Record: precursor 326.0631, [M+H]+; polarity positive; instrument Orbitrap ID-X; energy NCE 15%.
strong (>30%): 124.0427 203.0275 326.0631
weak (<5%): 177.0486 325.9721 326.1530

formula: C13H15N3O3S2
groups: sulfone; urea; benzene ring
smiles: CS(=O)(=O)CCNC(=O)Nc1cc(-c2ccccc2)ns1
